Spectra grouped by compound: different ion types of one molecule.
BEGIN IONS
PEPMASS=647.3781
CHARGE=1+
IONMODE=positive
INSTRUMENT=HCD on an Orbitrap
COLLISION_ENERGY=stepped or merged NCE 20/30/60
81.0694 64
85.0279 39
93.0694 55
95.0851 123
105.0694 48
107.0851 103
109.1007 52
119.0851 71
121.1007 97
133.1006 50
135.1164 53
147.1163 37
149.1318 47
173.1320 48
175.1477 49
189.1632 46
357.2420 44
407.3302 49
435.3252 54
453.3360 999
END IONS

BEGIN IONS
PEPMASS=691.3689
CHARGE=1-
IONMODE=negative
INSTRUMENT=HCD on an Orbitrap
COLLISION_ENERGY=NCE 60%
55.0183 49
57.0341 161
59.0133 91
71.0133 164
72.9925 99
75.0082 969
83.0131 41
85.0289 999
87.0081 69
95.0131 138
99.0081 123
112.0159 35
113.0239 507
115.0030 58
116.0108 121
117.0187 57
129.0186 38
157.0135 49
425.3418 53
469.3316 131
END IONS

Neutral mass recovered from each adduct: 646.3708 from 647.3781 as [M+H]+, 646.3707 from 691.3689 as [M+HCOO]-.
Q: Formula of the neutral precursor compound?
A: C36H54O10
Q: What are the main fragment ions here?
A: from the [M+HCOO]- precursor, 113.0239 C5H5O3-, 85.0289 C4H5O2-, 75.0082 C2H3O3-, 71.0133 C3H3O2-, 57.0341 C3H5O-
Q: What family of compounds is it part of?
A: Lipids and lipid-like molecules / Prenol lipids
Q: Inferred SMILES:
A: CC1(C(=O)O)CCC2(C)CCC3(C)C(=CC(=O)C4C5(C)CCC(OC6OC(C(=O)O)C(O)C(O)C6O)C(C)(C)C5CCC43C)C2C1
Q: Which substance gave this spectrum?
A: Monoglucuronylglycyrrhetinic acid
